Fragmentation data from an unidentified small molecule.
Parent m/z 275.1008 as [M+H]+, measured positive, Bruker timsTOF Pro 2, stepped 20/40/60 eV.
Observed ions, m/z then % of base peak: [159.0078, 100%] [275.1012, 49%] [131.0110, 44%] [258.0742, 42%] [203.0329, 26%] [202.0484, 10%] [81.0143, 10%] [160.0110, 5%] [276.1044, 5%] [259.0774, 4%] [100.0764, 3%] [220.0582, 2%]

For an [M+H]+ ion, the uncharged species has mass 275.1008 - 1.0073 = 274.0935 Da.
Only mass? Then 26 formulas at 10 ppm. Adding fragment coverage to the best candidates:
C7H19N2O7P +2.0 ppm, 91%
C12H13F3N2O2 +2.2 ppm, 96%
C10H10N8O2 +3.1 ppm, 91%
Given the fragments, C12H13F3N2O2 is the most plausible formula (+2.2 ppm; RDBE 6).
Assign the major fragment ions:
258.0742 C12H11F3NO2+, loss of ammonia (H3N)
203.0329 C9H6F3O2+, loss of C3H8N2
202.0484 C9H7F3NO+, loss of C3H7NO
159.0078 C7H2F3O+, loss of C5H12N2O
131.0110 C6H2F3+, loss of C6H12N2O2
100.0764 C5H10NO+, loss of C7H4F3NO; methylene-morpholinium
Likely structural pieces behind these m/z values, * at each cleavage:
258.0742 *CC1CN(C(=O)c2cc(F)c(F)c(F)c2)CCO1
159.0078 *C(=O)c1cc(F)c(F)c(F)c1
131.0110 *c1cc(F)c(F)c(F)c1
Hit: 1-[4-(3,4,5-trifluorobenzoyl)morpholin-2-yl]methanamine, C12H13F3N2O2, c1(C(=O)N2CCOC(CN)C2)cc(F)c(F)c(F)c1
